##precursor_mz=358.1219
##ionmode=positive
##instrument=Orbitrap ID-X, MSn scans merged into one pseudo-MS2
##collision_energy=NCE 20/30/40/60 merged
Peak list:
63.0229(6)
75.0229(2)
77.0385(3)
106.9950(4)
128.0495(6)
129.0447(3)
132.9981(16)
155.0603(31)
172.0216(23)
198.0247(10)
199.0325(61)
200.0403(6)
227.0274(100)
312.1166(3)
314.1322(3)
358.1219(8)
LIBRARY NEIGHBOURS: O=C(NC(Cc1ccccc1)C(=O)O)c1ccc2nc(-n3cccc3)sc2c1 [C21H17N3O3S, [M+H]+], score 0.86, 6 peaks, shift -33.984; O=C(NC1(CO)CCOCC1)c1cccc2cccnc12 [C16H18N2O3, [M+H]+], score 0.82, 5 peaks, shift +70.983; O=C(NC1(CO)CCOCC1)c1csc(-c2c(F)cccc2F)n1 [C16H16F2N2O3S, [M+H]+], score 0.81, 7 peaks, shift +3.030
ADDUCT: [M+H]+
NEUTRAL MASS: 357.1147
FORMULA: C18H19N3O3S
RDBE: 11
CLASS: Amino acids, peptides, and analogues
NAME: N-{[2-(1H-Pyrrol-1-yl)-1,3-benzothiazol-6-yl]carbonyl}-L-isoleucine
SMILES: CCC(C)C(NC(=O)c1ccc2nc(-n3cccc3)sc2c1)C(=O)O
